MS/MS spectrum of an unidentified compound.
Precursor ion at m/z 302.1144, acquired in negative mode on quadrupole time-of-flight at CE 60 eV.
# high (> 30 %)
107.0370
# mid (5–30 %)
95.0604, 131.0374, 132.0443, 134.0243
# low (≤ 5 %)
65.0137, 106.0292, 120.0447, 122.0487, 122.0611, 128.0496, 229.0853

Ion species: [M-H]-. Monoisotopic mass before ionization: 303.1219. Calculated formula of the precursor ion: C15H16N3O4-. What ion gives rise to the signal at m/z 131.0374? C8H5NO-. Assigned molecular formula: C15H17N3O4. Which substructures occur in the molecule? carboxylic acid, amide, benzene ring, pyrazole. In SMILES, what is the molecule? CCc1cc(C(=O)N(C)c2ccc(OCC(=O)O)cc2)n[nH]1.
